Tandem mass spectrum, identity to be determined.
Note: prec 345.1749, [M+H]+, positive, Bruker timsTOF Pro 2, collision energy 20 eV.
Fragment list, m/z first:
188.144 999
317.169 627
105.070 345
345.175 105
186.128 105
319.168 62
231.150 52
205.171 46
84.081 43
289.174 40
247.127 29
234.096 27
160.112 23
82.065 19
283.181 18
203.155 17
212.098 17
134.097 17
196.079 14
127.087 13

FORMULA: C18H24N4OS
SMILES: CCc1nnsc1C(=O)NC1CCN(Cc2cccc(C)c2)CC1
